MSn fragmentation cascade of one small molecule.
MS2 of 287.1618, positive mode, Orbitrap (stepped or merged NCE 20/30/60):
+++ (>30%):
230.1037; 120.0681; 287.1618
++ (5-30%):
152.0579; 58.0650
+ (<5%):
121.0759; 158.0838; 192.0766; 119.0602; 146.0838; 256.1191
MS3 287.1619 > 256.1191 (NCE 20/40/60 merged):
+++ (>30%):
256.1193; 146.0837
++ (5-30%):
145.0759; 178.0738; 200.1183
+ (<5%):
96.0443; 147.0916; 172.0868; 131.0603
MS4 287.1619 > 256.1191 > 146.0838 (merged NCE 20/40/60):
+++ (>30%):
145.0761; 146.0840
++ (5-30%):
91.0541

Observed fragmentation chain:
C14H19N6O+ -(CH5N)-> C13H14N5O+ -(C4H4N3O)-> C9H10N2+
{"adduct": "[M+H]+", "formula": "C14H18N6O", "smiles": "c1cnc(N2CCN(C)CC2)cc1C(=O)Nc1cn[nH]c1"}
